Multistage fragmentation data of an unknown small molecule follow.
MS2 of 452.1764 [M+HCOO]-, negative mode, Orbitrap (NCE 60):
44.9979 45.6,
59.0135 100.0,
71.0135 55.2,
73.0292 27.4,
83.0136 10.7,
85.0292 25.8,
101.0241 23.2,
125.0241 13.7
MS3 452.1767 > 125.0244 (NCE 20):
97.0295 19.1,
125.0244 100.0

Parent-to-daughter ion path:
C18H30NO12- -(C12H25NO9)-> C6H5O3-
1. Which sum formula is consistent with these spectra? C17H29NO10
2. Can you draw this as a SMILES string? CC(C)C(C#N)OC1OC(COC2OC(C)C(O)C(O)C2O)C(O)C(O)C1O
